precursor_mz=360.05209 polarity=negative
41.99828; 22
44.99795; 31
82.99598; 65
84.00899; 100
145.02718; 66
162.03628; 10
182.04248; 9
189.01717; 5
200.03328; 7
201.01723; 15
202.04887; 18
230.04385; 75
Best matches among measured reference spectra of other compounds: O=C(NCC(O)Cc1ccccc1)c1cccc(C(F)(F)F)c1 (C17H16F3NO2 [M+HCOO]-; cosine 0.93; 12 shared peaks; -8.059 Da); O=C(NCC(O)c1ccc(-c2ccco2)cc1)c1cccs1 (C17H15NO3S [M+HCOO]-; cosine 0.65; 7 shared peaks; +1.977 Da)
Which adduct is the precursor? [M+HCOO]-
Formulas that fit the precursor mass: C14H12F3NO2S (-0.6 ppm), C9H15F6NS2 (-3.6 ppm), C7H15ClF4N3O2P (+3.9 ppm); 30 CHNOPSFCl formulas within 5 ppm
Molecular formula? C14H12F3NO2S
Assign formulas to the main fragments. 230.04385 C10H7F3NO2-, 145.02718 C7H4F3-, 84.00899 C3H2NO2-, 82.99598 C4H3S-, 41.99828 CNO-
What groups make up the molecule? amide, alcohol, benzene ring, thiophene, trifluoromethyl
Proposed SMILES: O=C(NCC(O)c1cccs1)c1cccc(C(F)(F)F)c1
Instrument: Orbitrap ID-X
Which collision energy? NCE 60%
